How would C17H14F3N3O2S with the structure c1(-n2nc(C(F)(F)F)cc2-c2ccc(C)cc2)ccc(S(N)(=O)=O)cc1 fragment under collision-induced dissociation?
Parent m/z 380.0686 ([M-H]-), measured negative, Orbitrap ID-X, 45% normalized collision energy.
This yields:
 m/z (Th) abundance
   68.995      1000
   77.965        62
   79.981       116
  159.035       174
  179.042       256
  221.095        57
  225.063        83
  246.102        81
  247.110       300
  249.082        72
  256.087        84
  268.093        75
  276.093       511
  296.099       308
  316.105       450
  380.067       118
